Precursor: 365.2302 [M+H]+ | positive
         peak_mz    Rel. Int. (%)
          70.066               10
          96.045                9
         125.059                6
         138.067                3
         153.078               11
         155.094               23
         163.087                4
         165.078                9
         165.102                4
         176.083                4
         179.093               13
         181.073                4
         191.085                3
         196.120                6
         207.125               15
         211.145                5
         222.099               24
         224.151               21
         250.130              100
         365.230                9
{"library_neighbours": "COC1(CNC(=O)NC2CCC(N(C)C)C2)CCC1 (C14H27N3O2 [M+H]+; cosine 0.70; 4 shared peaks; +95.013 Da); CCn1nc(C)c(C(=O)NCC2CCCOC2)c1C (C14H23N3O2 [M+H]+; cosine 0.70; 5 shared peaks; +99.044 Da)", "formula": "C17H28N6O3", "fragments": "250.130 C11H16N5O2+, 222.099 C9H12N5O2+, 155.094 C6H11N4O+", "diagnostic_ions": "70.066 = pyrrolinium (proline/pyrrolidine immonium)", "smiles": "C1(N(C)Cc2cc(=O)[nH]c(N)n2)CCN(C(=O)NCC2CCCCO2)C1", "instrument": "Bruker timsTOF Pro 2", "collision_energy": "40 eV", "ccs": "183.1"}
